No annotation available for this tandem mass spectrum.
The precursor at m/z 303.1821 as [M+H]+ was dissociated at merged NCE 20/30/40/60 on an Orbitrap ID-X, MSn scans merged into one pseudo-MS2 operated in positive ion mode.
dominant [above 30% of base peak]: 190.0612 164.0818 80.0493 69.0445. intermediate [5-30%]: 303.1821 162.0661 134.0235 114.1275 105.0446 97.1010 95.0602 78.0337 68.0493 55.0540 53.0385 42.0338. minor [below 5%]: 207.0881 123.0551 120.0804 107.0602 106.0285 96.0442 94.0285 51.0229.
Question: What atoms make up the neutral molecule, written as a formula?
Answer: C16H22N4O2
Question: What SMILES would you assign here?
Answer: Cc1nc(Cn2cccc2C(=O)NC2CCCCCC2)no1
